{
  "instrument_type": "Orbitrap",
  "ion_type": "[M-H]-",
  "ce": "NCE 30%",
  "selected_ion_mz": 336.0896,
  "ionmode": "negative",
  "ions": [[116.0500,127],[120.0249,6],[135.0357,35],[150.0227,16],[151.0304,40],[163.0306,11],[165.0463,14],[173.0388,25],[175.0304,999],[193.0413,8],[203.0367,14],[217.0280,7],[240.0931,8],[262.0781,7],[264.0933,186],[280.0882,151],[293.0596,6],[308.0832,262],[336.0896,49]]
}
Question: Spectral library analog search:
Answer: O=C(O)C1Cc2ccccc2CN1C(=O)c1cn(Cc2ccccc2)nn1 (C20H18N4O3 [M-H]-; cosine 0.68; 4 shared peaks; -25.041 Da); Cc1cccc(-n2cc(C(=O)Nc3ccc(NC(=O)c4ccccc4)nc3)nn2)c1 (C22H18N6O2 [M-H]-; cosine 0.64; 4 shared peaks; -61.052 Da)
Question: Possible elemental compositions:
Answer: C14H16ClF4N3 (0.0 ppm), C7H18F3N7OS2 (+0.7 ppm), C17H12FN5O2 (-1.9 ppm), C12H21ClN3O4P (+3.1 ppm), C12H20F5NS2 (+3.4 ppm); 37 CHNOPSFCl formulas within 5 ppm
Question: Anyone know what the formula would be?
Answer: C17H12FN5O2
Question: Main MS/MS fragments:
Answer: 116.0500 C8H6N-
Question: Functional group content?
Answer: amide, benzene ring, aryl fluoride
Question: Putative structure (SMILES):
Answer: c12cc(F)ccc1n1nnc(C(=O)Nc3ccccc3C)c1c(=O)[nH]2
Question: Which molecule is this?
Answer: 7-FLUORO-N-(2-METHYLPHENYL)-4-OXO-4H,5H-[1,2,3]TRIAZOLO[1,5-A]QUINOXALINE-3-CARBOXAMIDE
